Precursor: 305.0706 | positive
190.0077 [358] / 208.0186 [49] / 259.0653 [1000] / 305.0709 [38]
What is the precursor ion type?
[M+H]+
What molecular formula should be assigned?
C13H12N4O3S
What's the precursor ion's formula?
C13H13N4O3S+
Characteristic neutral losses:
CH2O2 (formic acid (or H2O + CO)) to 259.0653
Structure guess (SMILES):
O=C(O)C1CCCN1C(=O)c1csc(-c2ncccn2)n1
Instrument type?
Bruker timsTOF Pro 2
CE:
20 eV
CCS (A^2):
164.5
